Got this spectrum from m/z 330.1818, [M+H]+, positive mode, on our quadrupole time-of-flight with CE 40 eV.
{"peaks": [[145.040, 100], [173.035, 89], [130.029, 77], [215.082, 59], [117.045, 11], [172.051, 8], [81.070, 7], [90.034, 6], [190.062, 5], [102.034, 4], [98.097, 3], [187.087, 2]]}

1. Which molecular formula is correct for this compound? C18H23N3O3
2. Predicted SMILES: CC(C)n1nc(C(=O)NC2CCCCC2O)c2ccccc2c1=O
